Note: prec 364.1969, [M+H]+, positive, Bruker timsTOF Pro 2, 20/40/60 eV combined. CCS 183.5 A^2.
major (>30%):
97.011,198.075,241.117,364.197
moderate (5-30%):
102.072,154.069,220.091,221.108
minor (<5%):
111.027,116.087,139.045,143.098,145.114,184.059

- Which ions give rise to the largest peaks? 241.117 C12H18FN2S+, 198.075 C10H13FNS+, 154.069 C8H12NS+, 102.072 C5H9FN+, 97.011 C5H5S+
- The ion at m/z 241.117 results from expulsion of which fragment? C6H9N3
- Formula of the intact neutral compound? C18H26FN5S
- Number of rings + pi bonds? 8
- Functional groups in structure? tertiary amine, pyrrolidine, thiophene
- Can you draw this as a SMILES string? Cc1nnc(CN(C)CC2CC(F)CN2Cc2cccs2)n1C1CC1
